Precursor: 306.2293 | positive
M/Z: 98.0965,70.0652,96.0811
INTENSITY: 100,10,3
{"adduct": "[M+H]+", "formula": "C16H27N5O", "smiles": "CCn1ccnc1C(=O)N1CCN(C2CCCN(C)C2)CC1", "instrument": "Bruker timsTOF Pro 2", "collision_energy": "40 eV", "ccs": "165.8"}
